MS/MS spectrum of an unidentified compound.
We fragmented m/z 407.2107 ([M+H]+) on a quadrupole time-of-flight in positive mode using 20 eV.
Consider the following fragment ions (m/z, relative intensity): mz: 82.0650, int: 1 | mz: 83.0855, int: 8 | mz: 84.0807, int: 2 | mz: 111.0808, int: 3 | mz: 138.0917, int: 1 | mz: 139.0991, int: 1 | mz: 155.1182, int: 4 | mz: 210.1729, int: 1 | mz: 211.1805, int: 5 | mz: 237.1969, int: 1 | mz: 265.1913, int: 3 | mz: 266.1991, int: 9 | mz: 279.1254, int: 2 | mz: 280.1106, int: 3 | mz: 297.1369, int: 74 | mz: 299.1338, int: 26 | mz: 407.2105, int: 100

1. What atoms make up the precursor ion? C22H32ClN2O3+
2. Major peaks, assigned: 297.1369 C15H22ClN2O2+; 266.1991 C15H26N2O2+; 83.0855 C6H11+
3. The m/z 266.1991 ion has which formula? C15H26N2O2+
4. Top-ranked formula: C22H31ClN2O3
5. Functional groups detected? amide; benzene ring; piperidine; aryl chloride
6. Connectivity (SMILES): Cc1cc(Cl)ccc1OC(C)C(=O)N1CCC(NC(=O)C2CCCCC2)CC1
